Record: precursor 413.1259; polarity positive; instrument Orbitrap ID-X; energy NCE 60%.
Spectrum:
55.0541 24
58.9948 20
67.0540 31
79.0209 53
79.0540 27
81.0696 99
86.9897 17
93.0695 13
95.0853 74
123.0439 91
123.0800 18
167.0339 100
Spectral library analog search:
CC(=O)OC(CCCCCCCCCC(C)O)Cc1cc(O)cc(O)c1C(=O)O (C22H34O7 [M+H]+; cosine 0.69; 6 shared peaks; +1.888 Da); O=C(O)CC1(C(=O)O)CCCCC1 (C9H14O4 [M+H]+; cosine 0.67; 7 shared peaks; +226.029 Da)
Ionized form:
[M+H]+
What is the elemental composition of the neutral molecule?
C19H24O8S
Sum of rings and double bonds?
8
Which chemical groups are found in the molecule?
carboxylic acid; lactone; ketone; phenol; alcohol; thioether; benzene ring
Compound:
Sumalarin C
What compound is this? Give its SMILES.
c12c(O)cc(O)cc1CC(=O)OC(C)CCCC(SCC(O)C(=O)O)CC2=O
